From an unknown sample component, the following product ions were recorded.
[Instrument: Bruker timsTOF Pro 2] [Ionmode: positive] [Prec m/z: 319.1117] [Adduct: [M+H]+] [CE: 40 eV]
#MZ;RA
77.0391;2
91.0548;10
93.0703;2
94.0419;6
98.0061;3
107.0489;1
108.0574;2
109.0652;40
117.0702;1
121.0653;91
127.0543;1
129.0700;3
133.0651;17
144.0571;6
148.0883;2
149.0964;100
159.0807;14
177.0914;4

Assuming [M+H]+, subtracting the adduct gives 319.1117 - 1.0073 = 318.1044 Da for the neutral.
Formula: C16H18N2O3S, +1.9 ppm, RDBE 9 (one of 64 candidates at 10 ppm).
Breaking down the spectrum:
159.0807 C11H11O+, loss of C5H8N2O2S
149.0964 C10H13O+, loss of C6H6N2O2S
133.0651 C9H9O+, loss of C7H10N2O2S
121.0653 C8H9O+, loss of C8H10N2O2S
109.0652 C7H9O+, loss of C9H10N2O2S
Bond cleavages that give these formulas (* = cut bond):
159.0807 *C1CC(*)(c2ccc(OC)cc2)C1
149.0964 *c1ccc(C2(*)CC(O)C2)cc1
109.0652 *c1ccc(OC)cc1
Formula C16H18N2O3S - structure COc1ccc(C2(C(=O)NCc3nccs3)CC(O)C2)cc1.
